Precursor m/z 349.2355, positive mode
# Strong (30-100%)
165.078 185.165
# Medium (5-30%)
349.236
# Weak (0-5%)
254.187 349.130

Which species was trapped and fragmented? [M+H]+
Neutral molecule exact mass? 348.2274
Suggest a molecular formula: C17H28N6O2
Key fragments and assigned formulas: 185.165 C10H21N2O+, 165.078 C7H9N4O+
Proposed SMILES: CC(C)C(=O)NCC1CCCN(C(=O)NCCNc2ncccn2)C1
Instrument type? Bruker timsTOF Pro 2
Collision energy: 20 eV
Collision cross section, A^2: 181.6
